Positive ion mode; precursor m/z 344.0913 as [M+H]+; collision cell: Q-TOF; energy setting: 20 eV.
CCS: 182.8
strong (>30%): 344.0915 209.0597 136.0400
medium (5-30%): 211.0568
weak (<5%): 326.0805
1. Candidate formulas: C16H14ClN5O2 (+1.2 ppm), C12H19ClFNO7 (+1.8 ppm), C7H15F5N5O3P (+2.2 ppm), C11H16F3N3O4S (+7.8 ppm); 86 CHNOPSFCl formulas within 10 ppm
2. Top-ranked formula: C16H14ClN5O2
3. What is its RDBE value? 12
4. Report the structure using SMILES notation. Clc1cc(NC(=O)c2ccc(C)[nH]c2=O)ccc1-c1n[nH]c(C)n1
5. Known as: N-[3-chloro-4-(5-methyl-1H-1,2,4-triazol-3-yl)phenyl]-6-methyl-2-oxo-1,2-dihydropyridine-3-carboxamide
